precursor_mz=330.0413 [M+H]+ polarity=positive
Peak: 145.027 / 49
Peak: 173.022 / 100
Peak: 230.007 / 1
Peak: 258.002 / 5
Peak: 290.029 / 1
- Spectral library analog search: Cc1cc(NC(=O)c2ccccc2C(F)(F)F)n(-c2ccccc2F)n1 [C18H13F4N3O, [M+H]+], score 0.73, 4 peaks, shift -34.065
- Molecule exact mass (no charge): 329.0333
- Possible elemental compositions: C7H10F3N7OS2 (0.0 ppm), C14H10F3NO3S (+2.1 ppm), C11H10Cl2FN7 (-5.6 ppm); 95 CHNOPSFCl formulas within 10 ppm
- Provide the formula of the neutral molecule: C14H10F3NO3S
- Give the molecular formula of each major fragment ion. 258.002 C13H5FNO2S+; 173.022 C8H4F3O+; 145.027 C7H4F3+
- What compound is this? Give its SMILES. COC(=O)c1csc(NC(=O)c2ccccc2C(F)(F)F)c1
- Chemical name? methyl 5-[2-(trifluoromethyl)benzamido]thiophene-3-carboxylate
- Which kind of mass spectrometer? Bruker timsTOF Pro 2
- Collision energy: 40 eV
- Collision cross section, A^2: 168.5
